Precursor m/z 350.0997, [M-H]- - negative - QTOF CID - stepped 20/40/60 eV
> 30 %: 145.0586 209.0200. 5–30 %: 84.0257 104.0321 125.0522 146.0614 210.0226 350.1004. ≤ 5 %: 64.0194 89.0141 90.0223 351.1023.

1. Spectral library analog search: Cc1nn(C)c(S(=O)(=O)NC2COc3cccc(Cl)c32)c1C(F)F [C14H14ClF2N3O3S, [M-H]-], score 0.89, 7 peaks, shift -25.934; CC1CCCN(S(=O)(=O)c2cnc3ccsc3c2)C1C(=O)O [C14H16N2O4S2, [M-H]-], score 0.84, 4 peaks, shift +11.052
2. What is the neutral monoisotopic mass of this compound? 351.1064
3. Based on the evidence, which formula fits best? C13H19F2N3O4S
4. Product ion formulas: 209.0200 C6H7F2N2O2S-; 145.0586 C6H7F2N2-; 125.0522 C6H6FN2-
5. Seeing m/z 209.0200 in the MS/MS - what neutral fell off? C7H11NO2
6. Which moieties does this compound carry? carboxylic acid, sulfonamide, piperidine, pyrazole
7. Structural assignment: Cc1nn(C)c(S(=O)(=O)N2CCCC(C)C2C(=O)O)c1C(F)F
8. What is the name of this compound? 1-{[4-(difluoromethyl)-1,3-dimethyl-1H-pyrazol-5-yl]sulfonyl}-3-methylpiperidine-2-carboxylic acid
